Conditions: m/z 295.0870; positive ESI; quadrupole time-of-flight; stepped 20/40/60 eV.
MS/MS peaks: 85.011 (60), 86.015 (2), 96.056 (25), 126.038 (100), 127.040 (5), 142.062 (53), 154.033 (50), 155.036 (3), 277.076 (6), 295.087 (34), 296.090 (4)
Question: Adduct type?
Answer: [M+H]+
Question: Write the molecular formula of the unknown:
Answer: C12H14N4O3S
Question: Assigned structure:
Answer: Cc1nc(CC(=O)Nc2ccn(CC(=O)O)n2)c(C)s1
